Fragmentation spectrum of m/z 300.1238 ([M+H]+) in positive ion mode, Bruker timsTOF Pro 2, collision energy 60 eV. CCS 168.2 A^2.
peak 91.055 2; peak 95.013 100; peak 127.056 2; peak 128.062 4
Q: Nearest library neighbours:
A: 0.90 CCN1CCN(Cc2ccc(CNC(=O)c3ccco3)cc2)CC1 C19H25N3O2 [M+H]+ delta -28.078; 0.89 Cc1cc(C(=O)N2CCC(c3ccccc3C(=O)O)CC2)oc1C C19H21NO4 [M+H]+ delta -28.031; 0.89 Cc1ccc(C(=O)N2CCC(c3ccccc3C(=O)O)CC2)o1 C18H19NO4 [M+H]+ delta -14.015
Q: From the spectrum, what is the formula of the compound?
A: C17H17NO4
Q: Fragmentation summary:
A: 128.062 C10H8+; 95.013 C5H3O2+
Q: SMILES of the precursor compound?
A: C1(C(=O)O)(c2ccccc2)CCN(C(=O)c2ccco2)CC1
